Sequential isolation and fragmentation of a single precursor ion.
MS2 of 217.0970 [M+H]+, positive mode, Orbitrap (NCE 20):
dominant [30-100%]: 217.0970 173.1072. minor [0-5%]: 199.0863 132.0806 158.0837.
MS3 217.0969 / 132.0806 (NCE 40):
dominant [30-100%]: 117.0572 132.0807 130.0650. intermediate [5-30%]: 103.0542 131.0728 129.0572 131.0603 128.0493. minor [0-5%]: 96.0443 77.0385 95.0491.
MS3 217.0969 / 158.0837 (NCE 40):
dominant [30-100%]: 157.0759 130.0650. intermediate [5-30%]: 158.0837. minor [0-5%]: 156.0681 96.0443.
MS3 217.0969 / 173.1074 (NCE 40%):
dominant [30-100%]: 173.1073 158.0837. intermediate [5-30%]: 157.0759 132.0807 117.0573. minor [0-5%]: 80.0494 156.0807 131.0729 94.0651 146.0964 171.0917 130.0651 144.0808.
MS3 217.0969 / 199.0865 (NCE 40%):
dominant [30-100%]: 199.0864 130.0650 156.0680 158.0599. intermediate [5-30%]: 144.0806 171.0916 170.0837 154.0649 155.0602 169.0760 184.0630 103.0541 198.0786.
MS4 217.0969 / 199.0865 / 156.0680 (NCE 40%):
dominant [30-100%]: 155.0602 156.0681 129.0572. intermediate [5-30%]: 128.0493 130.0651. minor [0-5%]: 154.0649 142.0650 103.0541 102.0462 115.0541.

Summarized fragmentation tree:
C12H13N2O2+, minus C2H3O2 gives C10H10N2+
C12H13N2O2+, minus CO2 gives C11H13N2+
C12H13N2O2+, minus H2O gives C12H11N2O+, minus C2H3O gives C10H8N2+
Composition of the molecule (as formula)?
C12H12N2O2
Can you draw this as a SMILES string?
Cc1cc(C(=O)O)c(C)n1-c1cccnc1
